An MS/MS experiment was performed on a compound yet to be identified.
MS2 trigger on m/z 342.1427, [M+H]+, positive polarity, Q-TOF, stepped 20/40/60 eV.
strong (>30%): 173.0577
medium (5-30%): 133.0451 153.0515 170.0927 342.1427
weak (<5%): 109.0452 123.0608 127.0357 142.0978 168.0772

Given [M+H]+, one obtains M = 342.1427 - 1.0073 = 341.1354 Da.
Neutral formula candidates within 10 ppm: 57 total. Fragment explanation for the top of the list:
C16H18F3N3O2 +0.9 ppm, 100%
C11H16FN9O3 -1.7 ppm, 100%
C16H21F2N3OS -5.6 ppm, 100%
Coverage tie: C16H18F3N3O2 and C11H16FN9O3. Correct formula C16H18F3N3O2, mass error +0.9 ppm, RDBE 8.
Can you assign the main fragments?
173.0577 C9H8F3+, loss of C7H11N3O2
170.0927 C7H12N3O2+, loss of C9H7F3
153.0515 C9H7F2+, loss of C7H12FN3O2
133.0451 C9H6F+, loss of C7H13F2N3O2
127.0357 C7H5F2+, loss of C9H14FN3O2
123.0608 C8H8F+, loss of C8H11F2N3O2
Bond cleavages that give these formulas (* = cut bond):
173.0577 *Cc1ccc(C(F)(F)F)cc1C
170.0927 *N1CCN2C(=O)C(=O)NCC2C1
Solution: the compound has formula C16H18F3N3O2 and SMILES Cc1cc(C(F)(F)F)ccc1CN1CCN2C(=O)C(=O)NCC2C1.
Stereochemistry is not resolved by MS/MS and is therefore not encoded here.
